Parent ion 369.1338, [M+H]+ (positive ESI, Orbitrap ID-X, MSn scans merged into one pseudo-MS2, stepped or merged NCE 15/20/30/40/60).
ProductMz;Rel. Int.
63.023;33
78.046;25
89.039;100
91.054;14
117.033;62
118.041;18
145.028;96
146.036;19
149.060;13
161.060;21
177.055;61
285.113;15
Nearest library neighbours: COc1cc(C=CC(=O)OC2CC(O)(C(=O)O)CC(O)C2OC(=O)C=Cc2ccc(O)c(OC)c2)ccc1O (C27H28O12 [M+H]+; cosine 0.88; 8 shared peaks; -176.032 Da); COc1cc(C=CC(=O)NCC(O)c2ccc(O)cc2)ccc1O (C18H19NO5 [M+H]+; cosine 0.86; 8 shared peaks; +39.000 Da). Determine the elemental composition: C21H20O6. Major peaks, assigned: 145.028 C9H5O2+, 117.033 C8H5O+, 89.039 C7H5+. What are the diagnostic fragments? 177.055 = feruloyl acylium, 91.054 = benzyl/tropylium. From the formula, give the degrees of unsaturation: 12. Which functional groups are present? ketone; phenol; methoxy; benzene ring. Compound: curcumin. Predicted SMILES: COc1cc(C=CC(=O)CC(=O)C=Cc2ccc(O)c(OC)c2)ccc1O. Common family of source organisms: Zingiberaceae.
